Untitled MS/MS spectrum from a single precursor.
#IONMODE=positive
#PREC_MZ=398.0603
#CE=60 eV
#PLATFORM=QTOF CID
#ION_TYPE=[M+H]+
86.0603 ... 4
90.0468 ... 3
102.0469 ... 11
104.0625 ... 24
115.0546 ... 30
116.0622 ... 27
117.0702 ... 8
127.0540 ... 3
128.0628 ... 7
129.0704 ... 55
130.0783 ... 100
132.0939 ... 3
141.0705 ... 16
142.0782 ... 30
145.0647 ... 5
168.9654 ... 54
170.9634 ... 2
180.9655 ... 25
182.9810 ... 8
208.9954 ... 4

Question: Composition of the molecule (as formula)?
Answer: C17H20BrNO5
Question: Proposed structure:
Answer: c1cc(Br)cc(C2(C(=O)N3CCOC(C(=O)O)C3)CCOCC2)c1
